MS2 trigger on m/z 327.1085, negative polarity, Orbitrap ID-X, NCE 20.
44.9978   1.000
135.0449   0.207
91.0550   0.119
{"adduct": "[M+HCOO]-", "formula": "C14H18O6", "rdbe": "6", "smiles": "O=C(Cc1ccccc1)OC1OC(C)C(O)C(O)C1O", "name": "Phenylacetyl 6-deoxy-alpha-L-talopyranoside", "reported_from": "Streptomyces griseoviridis"}
